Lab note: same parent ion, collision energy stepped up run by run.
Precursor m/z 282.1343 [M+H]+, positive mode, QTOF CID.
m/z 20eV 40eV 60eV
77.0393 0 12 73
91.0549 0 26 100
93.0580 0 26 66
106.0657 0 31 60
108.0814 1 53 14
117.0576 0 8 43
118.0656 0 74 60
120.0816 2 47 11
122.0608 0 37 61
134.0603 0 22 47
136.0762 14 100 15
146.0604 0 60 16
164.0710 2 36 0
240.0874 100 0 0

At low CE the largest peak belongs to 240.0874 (C11H14NO5+); by high CE, 91.0549 (C7H7+) is largest.
Question: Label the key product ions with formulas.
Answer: 240.0874 C11H14NO5+, 164.0710 C9H10NO2+, 146.0604 C9H8NO+, 136.0762 C8H10NO+, 134.0603 C8H8NO+, 122.0608 C7H8NO+, 120.0816 C8H10N+, 118.0656 C8H8N+
Question: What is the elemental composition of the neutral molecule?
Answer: C14H19NO5
Question: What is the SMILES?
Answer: Cc1cc(OCC(=O)O)ccc1NC(=O)COC(C)C
